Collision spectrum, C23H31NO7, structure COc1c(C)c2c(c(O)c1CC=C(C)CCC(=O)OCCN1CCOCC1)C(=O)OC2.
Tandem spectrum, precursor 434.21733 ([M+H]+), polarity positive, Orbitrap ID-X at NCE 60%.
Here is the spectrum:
Strong, above 30% of base peak	114.09123
Medium, 5-30%	70.06499, 84.08064, 132.10181, 159.04393, 177.05463, 195.06506, 207.06514
